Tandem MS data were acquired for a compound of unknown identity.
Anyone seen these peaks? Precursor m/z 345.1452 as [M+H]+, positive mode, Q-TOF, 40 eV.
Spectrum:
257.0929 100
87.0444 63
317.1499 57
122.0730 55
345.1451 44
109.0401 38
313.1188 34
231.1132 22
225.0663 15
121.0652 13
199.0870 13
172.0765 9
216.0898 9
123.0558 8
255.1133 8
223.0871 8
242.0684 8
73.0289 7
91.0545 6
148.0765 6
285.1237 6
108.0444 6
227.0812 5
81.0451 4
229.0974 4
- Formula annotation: C18H20N2O5
- Substructures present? amide; methoxy; benzene ring; pyridine
- Compound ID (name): N-[6-(2-methoxy-4-methylphenoxy)pyridin-3-yl]-1,4-dioxane-2-carboxamide
- Give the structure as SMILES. COc1cc(C)ccc1Oc1ccc(NC(=O)C2COCCO2)cn1
